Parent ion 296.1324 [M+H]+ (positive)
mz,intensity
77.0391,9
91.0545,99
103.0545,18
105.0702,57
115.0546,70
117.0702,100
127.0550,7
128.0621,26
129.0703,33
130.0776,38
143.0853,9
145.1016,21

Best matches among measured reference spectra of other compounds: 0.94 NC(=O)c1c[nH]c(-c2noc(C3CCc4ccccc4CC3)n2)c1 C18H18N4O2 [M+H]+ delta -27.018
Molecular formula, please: C15H21NO3S
Any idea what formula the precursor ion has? C15H22NO3S+
Key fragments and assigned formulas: 145.1016 C11H13+, 130.0776 C10H10+, 129.0703 C10H9+, 128.0621 C10H8+, 117.0702 C9H9+, 115.0546 C9H7+, 105.0702 C8H9+, 91.0545 C7H7+
Substructure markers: 91.0545 = benzyl/tropylium; 77.0391 = phenyl
Compute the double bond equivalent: 6
Q: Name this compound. 1-(1-ethyl-1,2,3,4-tetrahydroisoquinolin-2-yl)-3-methanesulfonylpropan-1-one
Propose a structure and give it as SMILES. CCC1c2ccccc2CCN1C(=O)CCS(C)(=O)=O
MS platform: Bruker timsTOF Pro 2
Which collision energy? 60 eV
Collision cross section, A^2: 168.7
